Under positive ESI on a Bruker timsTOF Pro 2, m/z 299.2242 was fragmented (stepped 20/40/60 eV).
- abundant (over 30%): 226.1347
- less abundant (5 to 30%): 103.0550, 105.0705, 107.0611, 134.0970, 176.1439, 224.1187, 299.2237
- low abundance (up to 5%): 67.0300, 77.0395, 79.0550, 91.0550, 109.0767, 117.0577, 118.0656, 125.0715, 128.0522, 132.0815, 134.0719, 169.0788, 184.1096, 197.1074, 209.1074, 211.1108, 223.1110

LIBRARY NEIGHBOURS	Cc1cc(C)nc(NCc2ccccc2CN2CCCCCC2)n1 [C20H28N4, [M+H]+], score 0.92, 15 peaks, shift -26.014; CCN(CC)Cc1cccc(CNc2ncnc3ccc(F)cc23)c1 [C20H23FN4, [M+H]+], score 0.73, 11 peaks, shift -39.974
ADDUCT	[M+H]+
CANDIDATE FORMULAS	C12H28F2N4O2 (-3.7 ppm), C18H26N4 (+3.9 ppm), C15H30N4S (-7.4 ppm), C17H30O4 (+8.4 ppm); 7 CHNOPSFCl formulas within 10 ppm
FORMULA	C18H26N4
FRAGMENTS	226.1347 C14H16N3+, 224.1187 C14H14N3+, 107.0611 C6H7N2+
SMILES	Cc1cc(C)nc(NCc2ccccc2CN(C)C(C)C)n1
NAME	4,6-dimethyl-N-[(2-{[methyl(propan-2-yl)amino]methyl}phenyl)methyl]pyrimidin-2-amine
